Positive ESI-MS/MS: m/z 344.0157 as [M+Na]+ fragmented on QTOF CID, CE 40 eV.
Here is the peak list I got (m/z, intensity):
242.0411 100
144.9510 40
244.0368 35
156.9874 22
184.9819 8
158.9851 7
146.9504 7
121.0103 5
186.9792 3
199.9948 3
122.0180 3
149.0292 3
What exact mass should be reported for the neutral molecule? 321.0260. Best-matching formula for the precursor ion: C12H16ClNNaO3S2+. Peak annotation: 242.0411 C11H13ClNOS+, 199.9948 C8H7ClNOS+, 184.9819 C8H6ClOS+, 144.9510 C5H2ClOS+. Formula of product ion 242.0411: C11H13ClNOS+. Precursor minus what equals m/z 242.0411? CH3NaO2S. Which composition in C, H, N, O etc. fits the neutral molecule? C12H16ClNO3S2. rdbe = 5. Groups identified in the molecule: amide; thiophene; aryl chloride. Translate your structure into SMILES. CC(CS(C)(=O)=O)N(C(=O)c1ccc(Cl)s1)C1CC1.
